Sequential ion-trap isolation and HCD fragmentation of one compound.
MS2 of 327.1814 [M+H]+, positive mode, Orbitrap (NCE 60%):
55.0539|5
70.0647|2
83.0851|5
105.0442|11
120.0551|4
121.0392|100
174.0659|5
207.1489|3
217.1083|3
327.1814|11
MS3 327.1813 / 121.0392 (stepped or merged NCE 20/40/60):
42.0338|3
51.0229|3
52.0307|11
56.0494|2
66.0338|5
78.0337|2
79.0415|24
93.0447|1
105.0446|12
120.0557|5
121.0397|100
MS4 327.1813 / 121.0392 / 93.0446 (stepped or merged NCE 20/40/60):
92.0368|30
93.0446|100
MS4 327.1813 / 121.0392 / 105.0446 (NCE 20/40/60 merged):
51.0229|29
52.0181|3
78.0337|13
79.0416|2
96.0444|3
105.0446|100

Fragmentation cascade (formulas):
C18H23N4O2+, minus C12H18N2O gives C6H5N2O+, minus CO gives C5H5N2+
C18H23N4O2+, minus C12H18N2O gives C6H5N2O+, minus O gives C6H5N2+
Q: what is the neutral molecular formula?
C18H22N4O2
What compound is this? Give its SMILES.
O=C(CC1CCCC1)N1CCC(c2nc(-c3ccncc3)no2)C1
Assigned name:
2-CYCLOPENTYL-1-{3-[3-(PYRIDIN-4-YL)-1,2,4-OXADIAZOL-5-YL]PYRROLIDIN-1-YL}ETHAN-1-ONE
